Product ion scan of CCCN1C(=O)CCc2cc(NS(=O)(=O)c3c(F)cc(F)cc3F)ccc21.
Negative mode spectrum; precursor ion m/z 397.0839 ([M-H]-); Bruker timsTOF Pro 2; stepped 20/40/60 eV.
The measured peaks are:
HIGH (30-100%): m/z 241.0584 / 242.0659 / 377.0769 [C18H15F2N2O3S-] / 397.0836 [C18H16F3N2O3S-]
MID (5-30%): m/z 111.0053 [C6HF2-] / 131.0115 [C6H2F3-] / 269.0527 / 270.0609 / 305.0197 [C14H7F2N2O2S-] / 306.0270 / 313.1149 / 334.0221
